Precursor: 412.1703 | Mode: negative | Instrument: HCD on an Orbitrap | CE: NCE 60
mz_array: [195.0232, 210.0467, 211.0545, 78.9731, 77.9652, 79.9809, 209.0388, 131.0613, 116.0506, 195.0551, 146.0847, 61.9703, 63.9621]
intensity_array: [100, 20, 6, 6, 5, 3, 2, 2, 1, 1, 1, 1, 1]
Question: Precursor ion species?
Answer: [M-H]-
Question: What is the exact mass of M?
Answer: 413.1773
Question: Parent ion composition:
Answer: C22H26N3O3S-
Question: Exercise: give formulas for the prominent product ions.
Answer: 211.0545 C9H11N2O2S-; 210.0467 C9H10N2O2S-; 195.0232 C8H7N2O2S-
Question: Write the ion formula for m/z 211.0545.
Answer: C9H11N2O2S-
Question: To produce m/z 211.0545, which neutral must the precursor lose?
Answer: C13H15NO
Question: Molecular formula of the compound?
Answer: C22H27N3O3S
Question: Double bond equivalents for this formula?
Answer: 11
Question: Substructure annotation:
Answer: amide; aniline nitrogen; sulfonamide; benzene ring
Question: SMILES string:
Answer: Cc1cc(C)c2c(c1)N(CC(=O)N1c3ccc(S(N)(=O)=O)cc3CC1C)CCC2
